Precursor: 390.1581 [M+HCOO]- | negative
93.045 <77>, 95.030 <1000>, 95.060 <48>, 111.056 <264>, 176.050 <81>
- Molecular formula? C17H20FN5O2
- What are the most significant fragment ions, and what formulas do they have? 111.056 C5H7N2O-, 95.060 C5H7N2-, 95.030 C6H4F-, 93.045 C5H5N2-
- Instrument: Bruker timsTOF Pro 2
- Collision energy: 60 eV
- Collision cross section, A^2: 196.2
